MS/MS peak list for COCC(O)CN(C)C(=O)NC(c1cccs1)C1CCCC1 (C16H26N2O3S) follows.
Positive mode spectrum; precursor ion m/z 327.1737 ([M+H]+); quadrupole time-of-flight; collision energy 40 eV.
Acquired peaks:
(70.0659 3) "C4H8N+"
(81.0702 5) "C6H9+"
(88.0396 2)
(88.0762 5) "C4H10NO+"
(97.0114 100) "C5H5S+"
(98.0972 4) "C6H12N+"
(99.0074 5)
(102.0920 3) "C5H12NO+"
(120.1029 9) "C5H14NO2+"
(123.0273 2) "C7H7S+"
(165.0741 6) "C10H13S+"
CCS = 177.6
